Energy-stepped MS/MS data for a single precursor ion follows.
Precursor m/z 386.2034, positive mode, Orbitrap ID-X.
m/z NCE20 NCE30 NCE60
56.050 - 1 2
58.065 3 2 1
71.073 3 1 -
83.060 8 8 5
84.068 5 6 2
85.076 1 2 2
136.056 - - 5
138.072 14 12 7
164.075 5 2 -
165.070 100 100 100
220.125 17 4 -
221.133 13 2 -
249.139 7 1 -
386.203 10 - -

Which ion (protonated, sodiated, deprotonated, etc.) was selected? [M+H]+
Anyone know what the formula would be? C25H24FN3
Predicted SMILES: CC(=NN1CCN(C2c3ccccc3-c3ccccc32)CC1)c1ccc(F)cc1
